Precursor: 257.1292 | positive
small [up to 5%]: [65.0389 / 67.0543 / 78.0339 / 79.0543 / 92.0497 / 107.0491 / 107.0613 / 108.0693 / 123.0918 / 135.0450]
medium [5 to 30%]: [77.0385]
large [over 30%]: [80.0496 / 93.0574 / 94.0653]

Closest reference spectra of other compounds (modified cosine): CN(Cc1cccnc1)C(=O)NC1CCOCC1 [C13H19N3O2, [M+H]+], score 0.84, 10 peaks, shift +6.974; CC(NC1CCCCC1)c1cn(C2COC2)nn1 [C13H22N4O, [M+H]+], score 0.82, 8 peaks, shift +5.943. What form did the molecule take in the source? [M+H]+. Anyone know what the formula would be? C15H16N2O2. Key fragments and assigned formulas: 94.0653 C6H8N+, 93.0574 C6H7N+, 80.0496 C5H6N+. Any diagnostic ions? 77.0385 = phenyl. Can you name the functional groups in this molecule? amide; phenol; benzene ring; pyridine. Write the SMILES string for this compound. Cc1ccc(O)c(C(=O)N(C)Cc2cccnc2)c1. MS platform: Bruker timsTOF Pro 2. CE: 60 eV. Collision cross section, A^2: 163.8.
